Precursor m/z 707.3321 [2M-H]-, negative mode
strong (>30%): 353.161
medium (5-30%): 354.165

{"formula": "C19H22N4O3", "instrument": "Bruker timsTOF Pro 2", "collision_energy": "20 eV", "ccs": "255.8"}
